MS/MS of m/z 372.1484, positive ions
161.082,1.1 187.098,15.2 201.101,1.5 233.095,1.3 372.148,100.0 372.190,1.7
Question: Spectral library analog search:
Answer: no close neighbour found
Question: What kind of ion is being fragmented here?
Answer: [M+H]+
Question: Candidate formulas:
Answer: C18H21N5O2S (-1.3 ppm), C20H22ClN3O2 (+2.9 ppm), C10H20ClF2N9O2 (+4.0 ppm); 37 CHNOPSFCl formulas within 5 ppm
Question: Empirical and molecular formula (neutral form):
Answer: C18H21N5O2S
Question: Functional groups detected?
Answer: sulfonamide, benzene ring
Question: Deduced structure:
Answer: Cc1ccc(C)c(S(=O)(=O)NCCNc2ccc(-n3cccc3)nn2)c1
Question: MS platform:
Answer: Orbitrap ID-X
Question: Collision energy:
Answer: 20% (normalized)
